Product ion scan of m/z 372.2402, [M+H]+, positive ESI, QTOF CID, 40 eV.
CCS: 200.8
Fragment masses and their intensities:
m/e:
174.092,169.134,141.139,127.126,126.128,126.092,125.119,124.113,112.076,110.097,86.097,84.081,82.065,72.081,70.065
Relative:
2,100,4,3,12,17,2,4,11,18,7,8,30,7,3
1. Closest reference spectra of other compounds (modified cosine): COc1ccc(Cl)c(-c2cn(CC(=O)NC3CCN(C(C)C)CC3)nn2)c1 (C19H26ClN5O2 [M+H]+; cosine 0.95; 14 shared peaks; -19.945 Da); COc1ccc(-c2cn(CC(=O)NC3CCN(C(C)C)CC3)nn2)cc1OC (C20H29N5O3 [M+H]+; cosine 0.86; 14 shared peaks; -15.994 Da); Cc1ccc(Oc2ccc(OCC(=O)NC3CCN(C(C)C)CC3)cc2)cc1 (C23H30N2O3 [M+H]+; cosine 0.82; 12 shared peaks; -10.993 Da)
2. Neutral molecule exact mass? 371.2321
3. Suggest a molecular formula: C20H29N5O2
4. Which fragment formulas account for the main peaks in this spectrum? 169.134 C9H17N2O+; 126.128 C8H16N+; 126.092 C7H12NO+; 110.097 C7H12N+; 82.065 C5H8N+
5. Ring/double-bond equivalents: 9
6. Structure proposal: COc1ccc(C)c(-c2cn(CC(=O)NC3CCN(C(C)C)CC3)nn2)c1
